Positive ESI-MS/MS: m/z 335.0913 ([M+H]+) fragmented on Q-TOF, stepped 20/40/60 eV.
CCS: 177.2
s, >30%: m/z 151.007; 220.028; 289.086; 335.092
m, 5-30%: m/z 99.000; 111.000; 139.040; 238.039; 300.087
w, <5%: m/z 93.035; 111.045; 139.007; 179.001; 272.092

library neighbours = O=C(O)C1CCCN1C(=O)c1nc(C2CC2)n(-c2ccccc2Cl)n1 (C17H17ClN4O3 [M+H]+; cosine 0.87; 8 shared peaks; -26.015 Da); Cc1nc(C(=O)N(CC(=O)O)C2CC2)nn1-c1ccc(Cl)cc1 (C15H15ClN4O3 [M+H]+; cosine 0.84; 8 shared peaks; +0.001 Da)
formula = C15H15ClN4O3
fragments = 289.086 C14H14ClN4O+, 220.028 C10H7ClN3O+, 111.000 C6H4Cl+
smiles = Cc1nc(C(=O)N2CCCC2C(=O)O)nn1-c1ccc(Cl)cc1
